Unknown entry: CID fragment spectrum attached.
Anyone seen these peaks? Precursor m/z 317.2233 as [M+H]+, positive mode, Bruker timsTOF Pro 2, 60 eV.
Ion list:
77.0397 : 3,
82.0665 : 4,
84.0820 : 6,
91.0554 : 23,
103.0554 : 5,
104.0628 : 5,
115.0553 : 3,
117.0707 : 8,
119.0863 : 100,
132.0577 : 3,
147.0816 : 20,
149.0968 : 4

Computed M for [M+H]+: 317.2233 - 1.0073 = 316.2160
10 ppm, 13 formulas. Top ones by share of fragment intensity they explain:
C12H28N8S +0.8 ppm, 78%
C19H28N2O2 +3.0 ppm, 100%
C12H25FN8O +7.9 ppm, 80%
C14H26F2N6 -8.5 ppm, 78%
C24H28 -9.7 ppm, 80%
Flag: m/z 147.0816 has no C24H28-derived formula; C19H28N2O2 gives C10H11O+.
Formula C19H28N2O2 matches the most product ion signal (+3.0 ppm, 7 rings plus double bonds).
The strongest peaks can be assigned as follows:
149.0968 C10H13O+, loss of C9H16N2O
147.0816 C10H11O+, loss of C9H18N2O
119.0863 C9H11+, loss of C10H18N2O2
117.0707 C9H9+, loss of C10H20N2O2
104.0628 C8H8+, loss of C11H21N2O2
103.0554 C8H7+, loss of C11H22N2O2
91.0554 C7H7+, loss of C12H22N2O2; benzyl/tropylium
84.0820 C5H10N+, loss of C14H19NO2
82.0665 C5H8N+, loss of C14H21NO2
Solution: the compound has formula C19H28N2O2 and SMILES Cc1cc2c(cc1C)OC(C(=O)NCC1CCN(C(C)C)C1)C2.
